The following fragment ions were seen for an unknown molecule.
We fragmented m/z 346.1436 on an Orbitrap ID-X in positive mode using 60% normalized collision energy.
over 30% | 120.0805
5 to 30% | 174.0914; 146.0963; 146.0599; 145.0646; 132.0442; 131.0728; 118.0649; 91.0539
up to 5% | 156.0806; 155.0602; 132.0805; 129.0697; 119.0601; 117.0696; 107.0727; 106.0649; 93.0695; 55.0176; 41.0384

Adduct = [M+H]+
Formula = C22H19NO3
Smiles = Cc1ccc(N2CC(C(=O)Oc3cccc4ccccc34)CC2=O)cc1
Name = naphthalen-1-yl 1-(4-methylphenyl)-5-oxopyrrolidine-3-carboxylate
